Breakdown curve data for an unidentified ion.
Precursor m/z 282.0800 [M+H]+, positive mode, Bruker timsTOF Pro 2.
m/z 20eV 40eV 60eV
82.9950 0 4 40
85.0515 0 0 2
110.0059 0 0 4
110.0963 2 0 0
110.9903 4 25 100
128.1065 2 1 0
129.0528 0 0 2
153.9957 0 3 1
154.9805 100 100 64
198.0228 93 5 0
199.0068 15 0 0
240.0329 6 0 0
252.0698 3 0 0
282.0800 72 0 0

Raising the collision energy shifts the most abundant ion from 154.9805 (C6H3O3S+) to 110.9903 (C5H3OS+).
FORMULA	C13H15NO4S
SMILES	O=C(O)c1ccc(C(=O)N2CCOCC2C2CC2)s1
